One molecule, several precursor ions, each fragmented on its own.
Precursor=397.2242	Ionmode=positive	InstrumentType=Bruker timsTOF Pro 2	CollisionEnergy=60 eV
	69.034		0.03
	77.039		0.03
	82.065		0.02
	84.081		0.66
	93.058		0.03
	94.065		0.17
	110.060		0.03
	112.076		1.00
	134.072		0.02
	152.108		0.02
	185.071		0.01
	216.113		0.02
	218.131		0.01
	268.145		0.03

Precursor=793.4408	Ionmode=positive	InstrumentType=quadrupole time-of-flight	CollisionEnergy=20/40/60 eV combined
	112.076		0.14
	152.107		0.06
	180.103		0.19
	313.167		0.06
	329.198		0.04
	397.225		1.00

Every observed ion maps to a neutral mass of 396.2169 from 397.2242 as [M+H]+, 396.2168 from 793.4408 as [2M+H]+.
Empirical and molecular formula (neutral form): C22H28N4O3. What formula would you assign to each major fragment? from the [2M+H]+ precursor, 397.225 C22H29N4O3+, 313.167 C17H21N4O2+, 180.103 C10H14NO2+, 152.107 C9H14NO+, 112.076 C6H10NO+. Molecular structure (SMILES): CC(C)(C)c1nc(-c2ccc(NC(=O)C3CCN(C(=O)C4CC4)CC3)cc2)no1.
